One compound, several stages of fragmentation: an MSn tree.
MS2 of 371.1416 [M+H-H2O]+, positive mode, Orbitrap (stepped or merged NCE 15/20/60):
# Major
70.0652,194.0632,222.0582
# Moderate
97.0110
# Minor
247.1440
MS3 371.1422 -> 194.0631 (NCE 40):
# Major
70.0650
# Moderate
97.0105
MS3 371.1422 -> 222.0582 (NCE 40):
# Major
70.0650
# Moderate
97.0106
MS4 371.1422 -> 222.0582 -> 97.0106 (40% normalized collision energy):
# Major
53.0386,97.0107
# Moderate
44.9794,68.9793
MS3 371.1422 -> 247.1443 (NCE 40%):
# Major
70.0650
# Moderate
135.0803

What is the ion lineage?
C20H23N2O3S+ -(C10H11NO2)-> C10H12NOS+
C20H23N2O3S+ -(C9H11NO)-> C11H12NO2S+ -(C6H7NO2)-> C5H5S+
C20H23N2O3S+ -(C6H4OS)-> C14H19N2O2+
{"formula": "C20H24N2O4S", "smiles": "C(=O)(NCC(O)c1ccc(OC)cc1)C1CCCN1C(=O)Cc1cccs1"}
